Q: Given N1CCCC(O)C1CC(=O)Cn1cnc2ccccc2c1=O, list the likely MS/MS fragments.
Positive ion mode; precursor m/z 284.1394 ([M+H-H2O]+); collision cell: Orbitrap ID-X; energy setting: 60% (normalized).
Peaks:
mid-size peaks (5-30%) at m/z 129.044 [C8H5N2+], 121.064 [C8H9O+], 110.060 [C6H8NO+], 95.049 [C6H7O+].
big peaks (above 30% of base peak) at m/z 138.091 [C8H12NO+], 120.080 [C8H10N+], 110.096 [C7H12N+].
